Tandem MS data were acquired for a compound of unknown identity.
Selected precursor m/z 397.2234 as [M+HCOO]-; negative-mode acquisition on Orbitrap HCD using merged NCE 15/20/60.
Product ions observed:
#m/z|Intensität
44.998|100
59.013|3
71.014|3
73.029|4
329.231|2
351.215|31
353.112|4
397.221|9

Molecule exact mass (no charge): 352.2250
Looking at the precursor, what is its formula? C21H33O7-
Q: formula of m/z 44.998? CHO2-
Which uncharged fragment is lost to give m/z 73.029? C18H28O5
Write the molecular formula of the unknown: C20H32O5
Index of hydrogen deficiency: 5
Anyone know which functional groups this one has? ester; ketone; alcohol
Proposed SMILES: CC(=O)C=CC1C(C)(O)C(O)C(OC(C)=O)C2C(C)(C)CCCC21C
Name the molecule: Sterebin B
Name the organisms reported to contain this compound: Stevia rebaudiana
